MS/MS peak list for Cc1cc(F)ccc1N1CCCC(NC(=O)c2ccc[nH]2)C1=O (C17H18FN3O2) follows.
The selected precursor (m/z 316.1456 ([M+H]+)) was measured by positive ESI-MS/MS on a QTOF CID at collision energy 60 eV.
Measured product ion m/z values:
{"peaks": {"178.1036": [100, "C11H13FN+"], "94.0291": [73, "C5H4NO+"], "136.0560": [46, "C8H7FN+"], "109.0450": [27, "C7H6F+"], "205.1145": [22, "C12H14FN2+"], "148.0564": [15, "C9H7FN+"], "176.0873": [13, "C11H11FN+"], "150.0721": [10, "C9H9FN+"], "162.0722": [10, "C10H9FN+"], "163.0794": [9, "C10H10FN+"], "188.0879": [8, "C12H11FN+"], "138.0717": [8, "C8H9FN+"], "70.0654": [6, "C4H8N+"], "124.0557": [6, "C7H7FN+"], "135.0483": [6, "C8H6FN+"], "158.0975": 5, "206.0970": [3, "C12H13FNO+"], "177.0822": [3, "C10H10FN2+"], "173.0639": [3, "C11H8FN+"], "146.0535": [2, "C10H7F+"]}}
CCS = 173.3
